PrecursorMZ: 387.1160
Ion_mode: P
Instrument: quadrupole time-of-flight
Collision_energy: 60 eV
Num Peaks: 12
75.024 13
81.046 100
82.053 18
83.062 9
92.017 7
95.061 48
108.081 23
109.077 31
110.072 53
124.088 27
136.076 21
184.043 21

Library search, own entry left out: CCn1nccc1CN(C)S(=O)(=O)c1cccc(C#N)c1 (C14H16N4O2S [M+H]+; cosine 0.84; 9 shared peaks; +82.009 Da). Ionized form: [M+H]+. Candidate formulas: C15H22N4O4S2 (+1.2 ppm), C14H25Cl2FN4OS (-5.9 ppm), C10H20F2N8O2S2 (-8.2 ppm); 165 CHNOPSFCl formulas within 10 ppm. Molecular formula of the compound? C15H22N4O4S2. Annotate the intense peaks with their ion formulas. 124.088 C6H10N3+, 110.072 C5H8N3+, 109.077 C6H9N2+, 95.061 C5H7N2+, 81.046 C4H5N2+. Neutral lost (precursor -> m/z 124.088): C9H13NO4S2. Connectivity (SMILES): CCn1nccc1CN(C)S(=O)(=O)c1cccc(S(=O)(=O)N(C)C)c1.
